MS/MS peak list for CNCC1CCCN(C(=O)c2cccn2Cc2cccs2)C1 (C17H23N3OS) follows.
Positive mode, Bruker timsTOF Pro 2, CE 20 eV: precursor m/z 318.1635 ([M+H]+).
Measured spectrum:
97.0114, 0.06 <C5H5S+>
124.0766, 0.03 <C7H10NO+>
155.1189, 0.31 <C8H15N2O+>
190.0330, 0.52 <C10H8NOS+>
287.1219, 0.10 <C16H19N2OS+>
318.1643, 1.00 <C17H24N3OS+>
CCS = 167.0
